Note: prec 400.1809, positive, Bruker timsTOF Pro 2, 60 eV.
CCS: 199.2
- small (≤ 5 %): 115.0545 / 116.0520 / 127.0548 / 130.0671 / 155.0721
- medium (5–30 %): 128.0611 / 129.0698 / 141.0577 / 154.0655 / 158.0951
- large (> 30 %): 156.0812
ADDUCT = [M+H]+
FORMULA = C20H25N5O2S
SMILES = c12ccc(CN3CCN(S(=O)(=O)c4cn(C)c(C)n4)CC3)cc1ccc(C)n2
